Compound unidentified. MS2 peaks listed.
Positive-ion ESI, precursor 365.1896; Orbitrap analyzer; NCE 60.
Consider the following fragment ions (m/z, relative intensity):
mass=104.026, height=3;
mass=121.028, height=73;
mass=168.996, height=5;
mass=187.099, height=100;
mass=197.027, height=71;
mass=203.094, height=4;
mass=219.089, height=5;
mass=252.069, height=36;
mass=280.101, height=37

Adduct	[M+H]+
Formula	C19H28N2O3S
Smiles	CCS(=O)(=O)c1ccc(C(=O)N2CCCC2CN2CCCCC2)cc1
